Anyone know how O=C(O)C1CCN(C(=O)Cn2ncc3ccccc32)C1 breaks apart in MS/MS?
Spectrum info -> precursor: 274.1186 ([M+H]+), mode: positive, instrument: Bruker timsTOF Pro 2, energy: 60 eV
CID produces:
131.0614:773 = C8H7N2+
129.0454:24 = C8H5N2+
128.0713:49 = C6H10NO2+
104.0500:557 = C7H6N+
103.0549:396
102.0468:47
77.0391:999 = C6H5+
Ion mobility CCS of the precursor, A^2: 161.9
